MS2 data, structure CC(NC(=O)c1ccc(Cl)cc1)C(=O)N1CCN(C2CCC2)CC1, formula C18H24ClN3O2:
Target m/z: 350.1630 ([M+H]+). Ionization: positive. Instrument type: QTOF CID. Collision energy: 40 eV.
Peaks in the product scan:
- STRONG (> 30 %): 138.9954, 141.1395
- MEDIUM (5–30 %): 87.0920, 99.0920, 182.0376
- WEAK (≤ 5 %): 111.0003
